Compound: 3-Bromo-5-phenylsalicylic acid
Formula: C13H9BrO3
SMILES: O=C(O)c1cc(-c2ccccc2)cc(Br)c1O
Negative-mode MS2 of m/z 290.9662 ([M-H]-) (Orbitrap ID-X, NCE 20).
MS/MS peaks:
>30% at m/z 290.9653 [C13H8BrO3-], 246.9756 [C12H8BrO-].
5-30% at m/z 78.9188 [Br-], 167.0503 [C12H7O-].
